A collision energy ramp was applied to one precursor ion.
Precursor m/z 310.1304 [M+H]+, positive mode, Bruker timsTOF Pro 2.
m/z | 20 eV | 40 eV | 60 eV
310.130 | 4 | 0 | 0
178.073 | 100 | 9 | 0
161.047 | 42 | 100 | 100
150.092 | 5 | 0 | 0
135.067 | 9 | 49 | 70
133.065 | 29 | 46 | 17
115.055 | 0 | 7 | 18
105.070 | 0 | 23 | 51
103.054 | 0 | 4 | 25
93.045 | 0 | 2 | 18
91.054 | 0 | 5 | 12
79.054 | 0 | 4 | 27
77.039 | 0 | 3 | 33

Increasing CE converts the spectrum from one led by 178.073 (C7H8N5O+) to one led by 161.047 (C7H5N4O+).
FORMULA: C16H15N5O2
SMILES: O=C(Nc1nc2ccccn2n1)NC1c2ccccc2CC1O
